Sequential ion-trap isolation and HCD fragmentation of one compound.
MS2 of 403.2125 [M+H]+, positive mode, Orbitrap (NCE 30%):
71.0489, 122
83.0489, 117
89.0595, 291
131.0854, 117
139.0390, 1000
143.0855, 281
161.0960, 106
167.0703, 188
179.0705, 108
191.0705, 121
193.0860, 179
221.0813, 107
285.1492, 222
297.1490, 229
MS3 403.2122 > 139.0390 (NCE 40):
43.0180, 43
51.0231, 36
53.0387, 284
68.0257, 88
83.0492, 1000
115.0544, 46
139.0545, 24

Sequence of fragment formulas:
C23H31O6+ -(C16H24O3)-> C7H7O3+
Formula: C23H30O6
Smiles: COc1cc(C=CC=CC=CC(C)=CC2(C)OC(C)C(C)(O)C2O)oc(=O)c1C
